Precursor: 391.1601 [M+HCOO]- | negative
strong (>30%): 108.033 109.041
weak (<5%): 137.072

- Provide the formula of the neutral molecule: C15H21F3N4O2
- What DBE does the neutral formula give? 6
- Structural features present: tertiary amine; urea; pyridine; pyrrolidine; trifluoromethyl
- In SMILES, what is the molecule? CCOc1ncccc1NC(=O)NCC1CCN(CC(F)(F)F)C1
- Instrument: Bruker timsTOF Pro 2
- Collision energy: 60 eV
- CCS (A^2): 190.1
